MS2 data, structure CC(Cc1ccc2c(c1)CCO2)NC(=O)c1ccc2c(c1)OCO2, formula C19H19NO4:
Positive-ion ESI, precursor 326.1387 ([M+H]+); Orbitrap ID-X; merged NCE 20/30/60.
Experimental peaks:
(65.038,0.03) C5H5+, (91.054,0.02) C7H7+, (105.070,0.06) C8H9+, (107.049,0.02) C7H7O+, (120.057,0.04) C8H8O+, (121.028,0.04) C7H5O2+, (133.065,0.83) C9H9O+, (139.039,0.03), (146.072,0.02) C10H10O+, (149.023,1.00) C8H5O3+, (161.096,0.93) C11H13O+, (326.138,0.15) C19H20NO4+
